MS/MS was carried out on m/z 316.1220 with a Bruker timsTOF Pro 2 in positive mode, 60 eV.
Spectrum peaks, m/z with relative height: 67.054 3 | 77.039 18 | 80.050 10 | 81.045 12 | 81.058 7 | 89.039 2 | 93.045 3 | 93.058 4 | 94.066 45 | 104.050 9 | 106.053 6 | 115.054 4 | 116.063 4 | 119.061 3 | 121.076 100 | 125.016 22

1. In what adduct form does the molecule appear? [M+H]+
2. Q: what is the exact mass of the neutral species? 315.1138
3. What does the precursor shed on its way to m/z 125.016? C10H13N3O
4. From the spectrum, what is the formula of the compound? C17H18ClN3O
5. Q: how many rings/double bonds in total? 10
6. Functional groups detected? amide, benzene ring, pyrazole, aryl chloride
7. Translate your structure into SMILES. O=C(C1CCCc2[nH]ncc21)N1CC(c2cccc(Cl)c2)C1
